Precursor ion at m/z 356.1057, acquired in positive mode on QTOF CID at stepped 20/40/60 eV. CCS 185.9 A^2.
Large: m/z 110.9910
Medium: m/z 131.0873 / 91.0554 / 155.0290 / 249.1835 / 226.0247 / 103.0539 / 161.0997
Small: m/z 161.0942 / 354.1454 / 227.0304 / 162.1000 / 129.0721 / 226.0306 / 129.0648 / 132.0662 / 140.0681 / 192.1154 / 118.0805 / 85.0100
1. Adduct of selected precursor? [M+H]+
2. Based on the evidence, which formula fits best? C18H17N3O3S
3. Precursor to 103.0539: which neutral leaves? C10H11N3O3S
4. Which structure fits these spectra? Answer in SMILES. O=C(Cn1nc(-c2cccs2)oc1=O)NC1(c2ccccc2)CCC1
